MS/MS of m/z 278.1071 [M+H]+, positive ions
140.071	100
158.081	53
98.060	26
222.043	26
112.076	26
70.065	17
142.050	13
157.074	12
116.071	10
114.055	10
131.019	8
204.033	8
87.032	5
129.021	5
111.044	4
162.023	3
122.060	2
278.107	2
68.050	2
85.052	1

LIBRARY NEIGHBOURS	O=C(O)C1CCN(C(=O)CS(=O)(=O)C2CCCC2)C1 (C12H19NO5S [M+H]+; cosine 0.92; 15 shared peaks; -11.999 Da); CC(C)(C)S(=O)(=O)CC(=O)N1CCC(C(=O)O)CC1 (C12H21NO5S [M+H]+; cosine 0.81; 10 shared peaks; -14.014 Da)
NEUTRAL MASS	277.0984
CANDIDATE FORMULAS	C12H15N5OS (+0.3 ppm), C7H10F3N9 (-4.7 ppm), C11H19NO5S (+5.2 ppm), C13H16N3O2P (+6.5 ppm); 24 CHNOPSFCl formulas within 10 ppm
FORMULA	C11H19NO5S
FRAGMENTS	222.043 C7H12NO5S+, 158.081 C7H12NO3+, 140.071 C7H10NO2+, 112.076 C6H10NO+, 98.060 C5H8NO+
DIAGNOSTIC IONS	70.065 = pyrrolinium (proline/pyrrolidine immonium)
RDBE	3
NAME	1-[2-(2-methylpropane-2-sulfonyl)acetyl]pyrrolidine-3-carboxylic acid
SMILES	C1C(C(=O)O)CCN1C(=O)CS(=O)(=O)C(C)(C)C
INSTRUMENT	Bruker timsTOF Pro 2
COLLISION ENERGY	20/40/60 eV combined
CCS	160.0
